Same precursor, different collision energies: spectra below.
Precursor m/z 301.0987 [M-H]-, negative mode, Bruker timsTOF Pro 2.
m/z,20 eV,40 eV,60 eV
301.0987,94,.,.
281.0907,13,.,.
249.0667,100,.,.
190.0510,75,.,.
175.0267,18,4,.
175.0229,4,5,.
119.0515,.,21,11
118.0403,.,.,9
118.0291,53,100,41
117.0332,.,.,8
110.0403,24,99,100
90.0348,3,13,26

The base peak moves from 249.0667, C15H9N2O2-, at the lowest energy to 110.0403, C6H5FN-, at the highest.
- Exercise: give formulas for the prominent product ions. 281.0907 C16H13N2O3-, 249.0667 C15H9N2O2-, 190.0510 C10H8NO3-, 175.0267 C9H5NO3-, 118.0291 C7H4NO-, 110.0403 C6H5FN-, 90.0348 C6H4N-
- Empirical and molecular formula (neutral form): C16H15FN2O3
- Putative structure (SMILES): COc1ccccc1C(=O)NCC(=O)Nc1ccccc1F
- Name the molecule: N-(2-fluorophenyl)-2-[(2-methoxyphenyl)formamido]acetamide
